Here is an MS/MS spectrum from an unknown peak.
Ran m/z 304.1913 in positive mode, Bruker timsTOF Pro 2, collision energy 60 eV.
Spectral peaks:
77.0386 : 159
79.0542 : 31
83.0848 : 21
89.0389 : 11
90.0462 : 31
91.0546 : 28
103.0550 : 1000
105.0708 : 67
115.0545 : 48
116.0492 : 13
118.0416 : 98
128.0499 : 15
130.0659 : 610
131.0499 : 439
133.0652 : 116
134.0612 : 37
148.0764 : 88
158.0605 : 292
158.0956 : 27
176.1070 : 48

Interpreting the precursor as [M+H]+ gives M = 304.1913 - 1.0073, i.e. 303.1840 Da.
There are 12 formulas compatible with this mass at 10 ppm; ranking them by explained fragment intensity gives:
C18H25NO3 +1.9 ppm, 100%
C16H22FN5 -6.3 ppm, 85%
C11H22FN7O2 +7.0 ppm, 16%
C12H26N5O2P +5.3 ppm, 15%
C11H25N7OS -0.3 ppm, 11%
Under C18H25NO3, m/z 131.0499 reads as C9H7O+; under C16H22FN5 it has no valid formula.
Chosen: C18H25NO3. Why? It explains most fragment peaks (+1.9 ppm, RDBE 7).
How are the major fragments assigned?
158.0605 C10H8NO+, loss of C8H18O2
148.0764 C9H10NO+, loss of C9H16O2
133.0652 C9H9O+, loss of C9H17NO2
131.0499 C9H7O+, loss of C9H19NO2
118.0416 C8H6O+, loss of C10H20NO2
115.0545 C9H7+, loss of C9H19NO3
105.0708 C8H9+, loss of C10H17NO3
103.0550 C8H7+, loss of C10H19NO3
77.0386 C6H5+, loss of C12H21NO3; phenyl
Name: 2-{2-[cyclohexyl(ethyl)carbamoyl]ethyl}benzoic acid; Formula: C18H25NO3; SMILES: CCN(C(=O)CCc1ccccc1C(=O)O)C1CCCCC1
